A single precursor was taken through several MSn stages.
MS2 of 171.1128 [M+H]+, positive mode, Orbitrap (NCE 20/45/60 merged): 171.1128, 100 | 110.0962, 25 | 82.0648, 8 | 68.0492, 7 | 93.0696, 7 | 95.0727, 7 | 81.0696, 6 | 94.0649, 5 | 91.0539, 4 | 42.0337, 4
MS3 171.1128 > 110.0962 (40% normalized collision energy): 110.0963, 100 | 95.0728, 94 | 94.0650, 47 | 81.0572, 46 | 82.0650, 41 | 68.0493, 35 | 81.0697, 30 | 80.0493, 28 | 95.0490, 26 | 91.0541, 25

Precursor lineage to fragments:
C8H15N2O2+ -(CH3NO2)-> C7H12N+
Formula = C8H14N2O2
Smiles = N12CCC(CC1)C(N)(C(=O)O)C2
